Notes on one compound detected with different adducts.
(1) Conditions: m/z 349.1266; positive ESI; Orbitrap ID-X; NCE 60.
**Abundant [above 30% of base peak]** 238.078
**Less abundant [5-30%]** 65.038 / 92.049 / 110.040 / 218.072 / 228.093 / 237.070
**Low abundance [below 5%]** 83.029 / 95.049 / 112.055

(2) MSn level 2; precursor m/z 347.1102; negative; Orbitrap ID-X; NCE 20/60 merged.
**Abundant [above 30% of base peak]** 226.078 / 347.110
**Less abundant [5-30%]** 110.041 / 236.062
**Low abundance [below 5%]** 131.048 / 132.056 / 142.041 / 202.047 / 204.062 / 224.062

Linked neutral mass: 348.1193 from 349.1266 as [M+H]+, 348.1175 from 347.1102 as [M-H]-
What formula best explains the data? C20H14F2N4. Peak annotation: from the [M+H]+ precursor, 238.078 C14H9FN3+; 218.072 C14H8N3+; 112.055 C6H7FN+; 110.040 C6H5FN+; 92.049 C6H6N+. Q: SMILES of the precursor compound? c1cc(Nc2nc3ccccc3nc2Nc2ccc(F)cc2)ccc1F. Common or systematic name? N2,N3-bis(4-fluorophenyl)quinoxaline-2,3-diamine.
